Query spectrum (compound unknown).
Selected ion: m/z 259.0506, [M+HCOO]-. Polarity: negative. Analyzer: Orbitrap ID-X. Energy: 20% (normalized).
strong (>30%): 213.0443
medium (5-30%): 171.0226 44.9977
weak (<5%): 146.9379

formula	C7H10N4O2S
class	Benzene and substituted derivatives / Benzenesulfonamides
groups	aniline nitrogen, sulfonamide, guanidine, benzene ring
smiles	NC(N)=NS(=O)(=O)c1ccc(N)cc1
name	sulfaguanidine
